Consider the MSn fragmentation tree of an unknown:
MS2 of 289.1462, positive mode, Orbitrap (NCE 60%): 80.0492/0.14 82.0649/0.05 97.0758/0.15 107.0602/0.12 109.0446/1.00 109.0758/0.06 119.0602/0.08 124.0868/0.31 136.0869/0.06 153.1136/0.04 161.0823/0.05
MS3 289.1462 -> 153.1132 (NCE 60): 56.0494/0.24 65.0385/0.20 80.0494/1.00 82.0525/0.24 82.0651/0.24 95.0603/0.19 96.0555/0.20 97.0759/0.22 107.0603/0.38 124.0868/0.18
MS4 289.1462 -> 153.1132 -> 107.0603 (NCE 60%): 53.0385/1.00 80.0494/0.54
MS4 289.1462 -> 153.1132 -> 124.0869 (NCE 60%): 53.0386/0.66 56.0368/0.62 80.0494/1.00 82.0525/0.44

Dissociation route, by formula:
C15H18FN4O+ -(C8H5FO)-> C7H13N4+ -(CH6N2)-> C6H7N2+
C15H18FN4O+ -(C8H5FO)-> C7H13N4+ -(CH3N)-> C6H10N3+
adduct: [M+H]+
formula: C15H17FN4O
smiles: O=C(Cc1cccc(F)c1)Nc1cn[nH]c1C1CCNC1
